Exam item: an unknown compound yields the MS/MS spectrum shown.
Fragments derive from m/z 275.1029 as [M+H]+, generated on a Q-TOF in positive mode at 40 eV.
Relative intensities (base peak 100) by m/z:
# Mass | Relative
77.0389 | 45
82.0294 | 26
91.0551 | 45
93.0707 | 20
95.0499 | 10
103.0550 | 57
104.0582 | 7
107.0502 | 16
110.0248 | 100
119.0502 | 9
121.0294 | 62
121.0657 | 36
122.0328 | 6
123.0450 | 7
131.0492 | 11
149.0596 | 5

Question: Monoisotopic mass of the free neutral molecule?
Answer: 274.0954
Question: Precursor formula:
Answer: C14H15N2O4+
Question: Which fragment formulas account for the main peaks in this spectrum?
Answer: 121.0657 C8H9O+; 121.0294 C7H5O2+; 110.0248 C5H4NO2+; 103.0550 C8H7+; 93.0707 C7H9+; 91.0551 C7H7+; 82.0294 C4H4NO+; 77.0389 C6H5+
Question: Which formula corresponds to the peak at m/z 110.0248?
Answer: C5H4NO2+
Question: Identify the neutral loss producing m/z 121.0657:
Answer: C6H6N2O3
Question: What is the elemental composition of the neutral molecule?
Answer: C14H14N2O4
Question: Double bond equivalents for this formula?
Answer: 9
Question: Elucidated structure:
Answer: Cc1cc(C(=O)NCC2COc3ccccc3O2)on1
